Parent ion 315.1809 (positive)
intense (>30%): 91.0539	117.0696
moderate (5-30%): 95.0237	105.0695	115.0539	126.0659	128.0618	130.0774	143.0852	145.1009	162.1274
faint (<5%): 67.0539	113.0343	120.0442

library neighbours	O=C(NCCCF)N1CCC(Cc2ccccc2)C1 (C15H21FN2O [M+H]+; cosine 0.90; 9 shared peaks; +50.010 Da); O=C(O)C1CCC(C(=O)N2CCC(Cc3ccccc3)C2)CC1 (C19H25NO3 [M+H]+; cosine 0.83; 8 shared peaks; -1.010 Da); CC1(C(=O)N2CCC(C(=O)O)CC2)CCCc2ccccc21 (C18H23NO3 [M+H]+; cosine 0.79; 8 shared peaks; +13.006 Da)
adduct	[M+H]+
neutral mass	314.1743
formula	C17H22N4O2
precursor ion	C17H23N4O2+
fragments	162.1274 C11H16N+; 145.1009 C11H13+; 143.0852 C11H11+; 130.0774 C10H10+; 117.0696 C9H9+; 105.0695 C8H9+; 95.0237 C4H3N2O+; 91.0539 C7H7+
smiles	COc1nn(C)cc1NC(=O)N1CCC(Cc2ccccc2)C1
instrument	Orbitrap ID-X
collision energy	NCE 60%
